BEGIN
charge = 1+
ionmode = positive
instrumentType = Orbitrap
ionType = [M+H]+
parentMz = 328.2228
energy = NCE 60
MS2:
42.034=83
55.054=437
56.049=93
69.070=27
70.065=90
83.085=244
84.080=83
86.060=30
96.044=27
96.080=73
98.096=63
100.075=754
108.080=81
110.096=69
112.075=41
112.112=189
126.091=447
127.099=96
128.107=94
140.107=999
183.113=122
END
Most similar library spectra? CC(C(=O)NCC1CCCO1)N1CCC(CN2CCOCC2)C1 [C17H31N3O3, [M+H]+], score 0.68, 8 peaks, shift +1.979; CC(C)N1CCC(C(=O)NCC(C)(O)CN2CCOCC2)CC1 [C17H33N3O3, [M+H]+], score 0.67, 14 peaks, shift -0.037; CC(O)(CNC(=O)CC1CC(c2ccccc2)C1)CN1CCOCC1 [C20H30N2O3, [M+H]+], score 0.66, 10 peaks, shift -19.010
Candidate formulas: C14H31F2N3OS (-0.2 ppm), C16H29N3O4 (-0.9 ppm), C13H30FN3O5 (-4.4 ppm), C16H32ClF2NO (+4.5 ppm), C17H25N7 (-5.0 ppm); 10 CHNOPSFCl formulas within 5 ppm
Neutral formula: C16H29N3O4
Elemental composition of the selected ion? C16H30N3O4+
Diagnostic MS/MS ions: 100.075 = methylene-morpholinium, 84.080 = tetrahydropyridinium (piperidine type)
Deduced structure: CC1CCN(C(=O)C(=O)NCC(C)(O)CN2CCOCC2)CC1
